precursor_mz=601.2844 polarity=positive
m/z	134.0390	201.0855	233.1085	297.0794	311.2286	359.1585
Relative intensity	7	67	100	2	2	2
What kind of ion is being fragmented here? [2M+H]+
Q: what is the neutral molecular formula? C16H17FN4O
Fragmentation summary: 233.1085 C13H14FN2O+, 134.0390 C8H5FN+
Predicted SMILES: COC1CC(c2ncc[nH]2)N(Cc2cccc(C#N)c2F)C1
Instrument: Bruker timsTOF Pro 2
CE: 60 eV
Collision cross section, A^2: 226.4
